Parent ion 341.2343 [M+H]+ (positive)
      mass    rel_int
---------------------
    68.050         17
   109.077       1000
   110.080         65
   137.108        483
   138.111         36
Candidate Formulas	C20H28N4O (+2.1 ppm), C10H26F2N10O (+3.3 ppm), C19H33ClN2O (-3.3 ppm); 20 CHNOPSFCl formulas within 10 ppm
Formula	C20H28N4O
Smiles	CCn1nc(C)c(CN2CCCC(C(=O)Nc3ccccc3)C2)c1C
Name	1-[(1-ethyl-3,5-dimethyl-1H-pyrazol-4-yl)methyl]-N-phenylpiperidine-3-carboxamide
Instrument	Bruker timsTOF Pro 2
Collision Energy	60 eV
Ccs	188.5
